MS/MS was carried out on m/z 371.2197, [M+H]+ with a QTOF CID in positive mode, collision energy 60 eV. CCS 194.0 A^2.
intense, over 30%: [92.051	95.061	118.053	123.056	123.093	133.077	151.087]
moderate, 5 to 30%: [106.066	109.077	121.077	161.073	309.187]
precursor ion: C19H27N6O2+
formula: C19H26N6O2
smiles: CN1CCN(c2ccc(NC(=O)c3cn(C)nc3C3CCOC3)nc2)CC1
